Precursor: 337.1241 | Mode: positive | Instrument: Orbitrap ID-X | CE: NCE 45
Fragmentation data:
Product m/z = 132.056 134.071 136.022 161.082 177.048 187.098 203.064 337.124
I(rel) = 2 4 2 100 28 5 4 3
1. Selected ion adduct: [M+H]+
2. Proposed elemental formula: C17H16N6S
3. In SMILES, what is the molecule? c1ccc2c(N3CCN(c4nccn5nccc45)CC3)nsc2c1
4. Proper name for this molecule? 3-(4-{pyrazolo[1,5-a]pyrazin-4-yl}piperazin-1-yl)-1,2-benzothiazole
